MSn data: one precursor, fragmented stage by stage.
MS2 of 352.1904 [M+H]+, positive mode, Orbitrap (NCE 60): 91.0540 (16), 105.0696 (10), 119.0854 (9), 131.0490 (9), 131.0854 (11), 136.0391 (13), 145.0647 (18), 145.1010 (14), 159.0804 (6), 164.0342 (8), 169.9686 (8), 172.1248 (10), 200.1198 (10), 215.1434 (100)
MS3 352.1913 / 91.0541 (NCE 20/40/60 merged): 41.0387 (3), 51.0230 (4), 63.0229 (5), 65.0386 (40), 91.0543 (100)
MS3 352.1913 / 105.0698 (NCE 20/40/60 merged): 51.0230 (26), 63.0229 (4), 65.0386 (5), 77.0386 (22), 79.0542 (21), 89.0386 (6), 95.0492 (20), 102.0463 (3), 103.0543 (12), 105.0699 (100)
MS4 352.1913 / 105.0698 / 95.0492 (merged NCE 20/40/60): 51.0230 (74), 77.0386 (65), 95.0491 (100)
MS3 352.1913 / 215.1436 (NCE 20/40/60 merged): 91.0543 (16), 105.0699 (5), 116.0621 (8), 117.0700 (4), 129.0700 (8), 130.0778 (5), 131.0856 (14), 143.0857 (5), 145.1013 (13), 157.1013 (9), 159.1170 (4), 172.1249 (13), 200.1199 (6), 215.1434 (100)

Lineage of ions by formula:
C22H26NO3+, minus C7H7NO2 gives C15H19O+
{"formula": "C22H25NO3", "smiles": "C1CC(C)(C)c2ccc(C(=O)Nc3ccc(C(=O)O)cc3)cc2C1(C)C", "name": "4-{[(5,5,8,8-Tetramethyl-5,6,7,8-tetrahydronaphthalen-2-yl)carbonyl]amino}benzoic acid"}
